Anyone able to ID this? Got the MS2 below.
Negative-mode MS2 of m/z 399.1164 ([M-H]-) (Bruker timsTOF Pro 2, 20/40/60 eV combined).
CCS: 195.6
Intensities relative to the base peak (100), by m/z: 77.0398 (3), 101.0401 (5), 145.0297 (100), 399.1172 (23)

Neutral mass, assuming [M-H]-: 399.1164 + 1.0073 = 400.1237 Da.
Formula: C21H18F2N2O4, +0.5 ppm, RDBE 13 (one of 175 candidates at 10 ppm).
Diagnostic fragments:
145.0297 C9H5O2-, loss of C12H12F2N2O2
101.0401 C8H5-, loss of C13H12F2N2O4
77.0398 C6H5-, loss of C15H12F2N2O4
Structural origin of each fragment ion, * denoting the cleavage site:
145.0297 *c1cc(=O)c2ccccc2o1
77.0398 *c1ccccc1*
Matched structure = N-{1-[2-(difluoromethoxy)phenyl]pyrrolidin-3-yl}-4-oxo-4H-chromene-2-carboxamide, C21H18F2N2O4, O=C(NC1CCN(c2ccccc2OC(F)F)C1)c1cc(=O)c2ccccc2o1
